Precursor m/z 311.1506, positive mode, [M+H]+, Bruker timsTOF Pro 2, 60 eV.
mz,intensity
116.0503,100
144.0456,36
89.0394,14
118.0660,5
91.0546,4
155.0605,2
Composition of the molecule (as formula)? C17H18N4O2
What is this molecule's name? N-{1-[(oxolan-2-yl)methyl]-1H-pyrazol-4-yl}-1H-indole-5-carboxamide
Compound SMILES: N(C(=O)c1ccc2[nH]ccc2c1)c1cnn(CC2CCCO2)c1
